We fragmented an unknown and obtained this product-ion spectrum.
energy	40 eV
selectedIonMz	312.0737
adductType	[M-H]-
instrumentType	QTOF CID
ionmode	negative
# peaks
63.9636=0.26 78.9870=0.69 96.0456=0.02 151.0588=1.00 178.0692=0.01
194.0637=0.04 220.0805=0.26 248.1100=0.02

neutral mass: 313.0806
fragments: 151.0588 C9H11S-; 78.9870 CH3O2S-; 63.9636 O2S-
formula: C14H19NO3S2
smiles: CC1CCc2c(C(=O)NC3CCS(=O)(=O)C3)csc2C1
